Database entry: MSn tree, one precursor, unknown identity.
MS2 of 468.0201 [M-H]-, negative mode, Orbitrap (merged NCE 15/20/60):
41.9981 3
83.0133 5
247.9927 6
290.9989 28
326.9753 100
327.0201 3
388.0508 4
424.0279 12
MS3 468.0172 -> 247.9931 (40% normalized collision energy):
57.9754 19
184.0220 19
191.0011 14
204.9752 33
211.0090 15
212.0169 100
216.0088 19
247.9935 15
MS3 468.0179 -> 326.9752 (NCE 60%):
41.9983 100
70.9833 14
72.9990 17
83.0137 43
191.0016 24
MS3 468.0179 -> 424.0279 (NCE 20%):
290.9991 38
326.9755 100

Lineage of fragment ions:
C19H16Cl2N3O5S- -(CO2)-> C18H16Cl2N3O3S-
formula	C19H17Cl2N3O5S
smiles	Cc1onc(-c2c(Cl)cccc2Cl)c1C(=O)NC1C(=O)N2C1SC(C)(C)C2C(=O)O
name	dicloxacillin
